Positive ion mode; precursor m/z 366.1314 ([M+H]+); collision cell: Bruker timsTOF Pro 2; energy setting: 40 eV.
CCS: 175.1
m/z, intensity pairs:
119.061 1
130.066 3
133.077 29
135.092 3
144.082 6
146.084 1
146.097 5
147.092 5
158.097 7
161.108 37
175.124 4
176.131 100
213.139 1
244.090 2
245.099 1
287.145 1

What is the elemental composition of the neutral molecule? C17H23N3O2S2. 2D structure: CC1CCN(C)c2ccccc2N1Cc1csc(CS(C)(=O)=O)n1.
